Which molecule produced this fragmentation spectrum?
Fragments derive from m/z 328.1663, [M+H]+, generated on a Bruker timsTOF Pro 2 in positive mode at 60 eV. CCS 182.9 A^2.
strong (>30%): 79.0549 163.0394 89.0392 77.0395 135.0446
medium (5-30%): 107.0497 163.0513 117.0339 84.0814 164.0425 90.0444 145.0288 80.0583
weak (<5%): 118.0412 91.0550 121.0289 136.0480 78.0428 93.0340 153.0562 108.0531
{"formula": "C18H21N3O3", "smiles": "Cc1cnn(C2CCCN(C(=O)c3ccc(CC(=O)O)cc3)C2)c1"}
